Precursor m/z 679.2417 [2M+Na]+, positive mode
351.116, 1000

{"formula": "C13H15F3N6O", "precursor_ion": "C26H30F6N12NaO2+", "instrument": "Bruker timsTOF Pro 2", "collision_energy": "40 eV", "ccs": "255.6"}
